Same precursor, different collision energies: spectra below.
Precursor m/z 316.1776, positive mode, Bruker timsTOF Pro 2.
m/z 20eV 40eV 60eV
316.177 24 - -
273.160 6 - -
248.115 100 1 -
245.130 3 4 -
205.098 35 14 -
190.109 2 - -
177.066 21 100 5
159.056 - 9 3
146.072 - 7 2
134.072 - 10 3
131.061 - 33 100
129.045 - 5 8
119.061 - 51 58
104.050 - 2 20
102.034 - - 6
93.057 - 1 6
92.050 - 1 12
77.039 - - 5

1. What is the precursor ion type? [M+H]+
2. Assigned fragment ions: 248.115 C11H14N5O2+; 104.050 C7H6N+; 92.050 C6H6N+
3. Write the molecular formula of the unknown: C16H21N5O2
4. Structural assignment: CCn1nnnc1-c1cccc(NC(=O)COC2CCCC2)c1
